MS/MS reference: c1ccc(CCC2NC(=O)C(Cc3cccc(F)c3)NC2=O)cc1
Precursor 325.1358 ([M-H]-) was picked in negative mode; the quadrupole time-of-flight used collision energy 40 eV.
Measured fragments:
strong (>30%): 111.020
medium (5-30%): 121.046 176.052 187.087 216.091 221.076
weak (<5%): 109.045 183.012
